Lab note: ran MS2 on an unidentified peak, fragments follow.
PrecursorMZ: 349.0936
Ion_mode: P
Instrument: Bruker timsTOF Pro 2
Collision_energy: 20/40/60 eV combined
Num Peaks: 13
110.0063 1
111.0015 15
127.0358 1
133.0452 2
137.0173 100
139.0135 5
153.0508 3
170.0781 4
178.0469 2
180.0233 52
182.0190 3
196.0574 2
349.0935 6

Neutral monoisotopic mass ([M+H]+): 349.0936 - 1.0073 = 348.0863 Da
Of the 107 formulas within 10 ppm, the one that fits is C16H14F2N4OS (+2.0 ppm, RDBE 11).
Going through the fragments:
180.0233 C7H6N3OS+, loss of C9H9F2N
170.0781 C9H10F2N+, loss of C7H5N3OS
153.0508 C9H7F2+, loss of C7H8N4OS
137.0173 C6H5N2S+, loss of C10H10F2N2O
Interpreted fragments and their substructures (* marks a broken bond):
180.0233 *C(=O)NCc1cn2ccsc2n1
170.0781 *N1CCc2c(F)ccc(F)c2C1
153.0508 *CCc1c(F)ccc(F)c1C*
137.0173 *Cc1cn2ccsc2n1
The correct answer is 5,8-difluoro-N-({imidazo[2,1-b][1,3]thiazol-6-yl}methyl)-1,2,3,4-tetrahydroisoquinoline-2-carboxamide, C16H14F2N4OS, SMILES O=C(NCc1cn2ccsc2n1)N1CCc2c(F)ccc(F)c2C1.
